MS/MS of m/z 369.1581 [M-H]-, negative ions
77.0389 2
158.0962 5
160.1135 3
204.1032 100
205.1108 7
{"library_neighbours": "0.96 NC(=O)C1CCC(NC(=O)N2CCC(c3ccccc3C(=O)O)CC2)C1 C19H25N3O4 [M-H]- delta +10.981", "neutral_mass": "370.1641", "formula": "C19H22N4O4", "fragments": "205.1108 C10H13N4O-; 204.1032 C12H14NO2-; 158.0962 C11H12N-", "smiles": "COCc1cc(NC(=O)N2CCC(c3ccccc3C(=O)O)CC2)ncn1", "name": "2-(1-{[6-(methoxymethyl)pyrimidin-4-yl]carbamoyl}piperidin-4-yl)benzoic acid", "instrument": "Bruker timsTOF Pro 2", "collision_energy": "20/40 eV combined", "ccs": "212.6"}
